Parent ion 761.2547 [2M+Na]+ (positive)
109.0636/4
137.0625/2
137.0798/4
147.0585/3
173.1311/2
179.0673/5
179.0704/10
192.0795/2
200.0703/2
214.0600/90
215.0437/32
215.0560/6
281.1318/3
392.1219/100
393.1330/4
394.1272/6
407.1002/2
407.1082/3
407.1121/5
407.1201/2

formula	C19H19N3O5
fragments	392.1219 C19H19N3NaO5+; 214.0600 C11H8N3O2+; 179.0704 C10H11O3+
rdbe	12
smiles	COc1ccc(C(CC(=O)O)NC(=O)Cn2c(=O)[nH]c3ccccc32)cc1
instrument	Bruker timsTOF Pro 2
collision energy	60 eV
ccs	276.4
